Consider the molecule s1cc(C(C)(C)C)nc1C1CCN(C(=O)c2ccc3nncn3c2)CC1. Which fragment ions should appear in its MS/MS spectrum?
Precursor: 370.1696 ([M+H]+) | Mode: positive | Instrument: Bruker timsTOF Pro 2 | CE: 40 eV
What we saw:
strong (>30%): 146.0353 [C7H4N3O+] 148.0510 [C7H6N3O+] 370.1696 [C19H24N5OS+]
medium (5-30%): 82.0648 [C5H8N+] 96.0557 119.0242 120.0563 [C6H6N3+] 142.0690 [C7H12NS+] 223.1266 [C12H19N2S+] 354.1391 [C18H20N5OS+]
weak (<5%): 118.0399 [C6H4N3+] 208.1156 [C12H18NS+] 209.1112 [C11H17N2S+] 225.1429 [C12H21N2S+] 229.1084 [C12H13N4O+] 355.1444 [C18H21N5OS+]
